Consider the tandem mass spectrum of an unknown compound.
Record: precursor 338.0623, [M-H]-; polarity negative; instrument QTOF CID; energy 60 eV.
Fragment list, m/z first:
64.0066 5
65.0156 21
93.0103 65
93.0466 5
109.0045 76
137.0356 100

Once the [M-H]- adduct is accounted for, M = 338.0623 + 1.0073 = 339.0696 Da.
Exam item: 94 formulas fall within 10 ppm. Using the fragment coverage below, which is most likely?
C12H8F3N7O2 +1.2 ppm, 100%
C14H14FN3O4S +2.0 ppm, 100%
C13H13N3O8 -2.0 ppm, 100%
C9H9F4N7O3 -2.1 ppm, 100%
Tie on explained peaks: C14H14FN3O4S vs C13H13N3O8. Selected C14H14FN3O4S at +2.0 ppm, RDBE 9.
Key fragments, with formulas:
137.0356 C6H5N2O2-, loss of C8H8FNO2S
109.0045 C4HN2O2-, loss of C10H12FNO2S
64.0066 C3N2-, loss of C11H13FNO4S
Conclusion: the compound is CCOC(=O)c1cn[nH]c1S(=O)(=O)N1CCc2c(F)cccc21, formula C14H14FN3O4S.
